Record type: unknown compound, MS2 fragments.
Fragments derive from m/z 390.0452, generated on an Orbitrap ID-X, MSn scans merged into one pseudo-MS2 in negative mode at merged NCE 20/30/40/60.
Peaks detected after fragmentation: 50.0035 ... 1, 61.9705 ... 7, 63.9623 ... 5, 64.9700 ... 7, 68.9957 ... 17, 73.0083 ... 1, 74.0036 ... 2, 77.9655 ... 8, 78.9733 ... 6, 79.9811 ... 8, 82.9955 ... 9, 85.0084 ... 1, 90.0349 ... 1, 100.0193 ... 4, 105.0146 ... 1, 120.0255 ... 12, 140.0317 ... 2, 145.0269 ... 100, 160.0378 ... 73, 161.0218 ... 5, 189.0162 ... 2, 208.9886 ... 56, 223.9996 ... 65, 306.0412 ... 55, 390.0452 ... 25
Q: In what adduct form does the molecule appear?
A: [M-H]-
Q: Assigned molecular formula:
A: C16H16F3NO3S2
Q: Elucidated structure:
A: O=S(=O)(NCC(O)(c1cccs1)C1CC1)c1cccc(C(F)(F)F)c1
